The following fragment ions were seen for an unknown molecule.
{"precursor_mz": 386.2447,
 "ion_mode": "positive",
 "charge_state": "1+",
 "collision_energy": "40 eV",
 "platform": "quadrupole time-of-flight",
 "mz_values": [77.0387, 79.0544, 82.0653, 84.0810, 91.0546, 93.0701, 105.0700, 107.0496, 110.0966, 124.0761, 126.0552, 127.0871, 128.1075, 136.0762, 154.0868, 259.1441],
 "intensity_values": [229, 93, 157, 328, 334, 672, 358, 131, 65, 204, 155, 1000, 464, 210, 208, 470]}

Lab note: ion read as [M+H]+, so M = 386.2447 - 1.0073 = 385.2374 Da.
My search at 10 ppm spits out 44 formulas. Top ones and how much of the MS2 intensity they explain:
C22H31N3O3 +2.3 ppm, 100%
C17H32ClN7O +4.5 ppm, 100%
C16H32N7O2P +5.0 ppm, 100%
C15H28FN9O2 +6.3 ppm, 100%
Result: C22H31N3O3 (+2.3 ppm, RDBE 9). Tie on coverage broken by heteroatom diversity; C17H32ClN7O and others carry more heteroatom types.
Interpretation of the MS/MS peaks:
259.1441 C15H19N2O2+, loss of C7H13NO
128.1075 C7H14NO+, loss of C15H18N2O2
127.0871 C6H11N2O+, loss of C16H21NO2
105.0700 C8H9+, loss of C14H23N3O3
93.0701 C7H9+, loss of C15H23N3O3
The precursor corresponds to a C22H31N3O3 species with structure O=C(CCc1ccccc1)N1CCC(NC(=O)N2CCC3(CCO3)CC2)CC1.
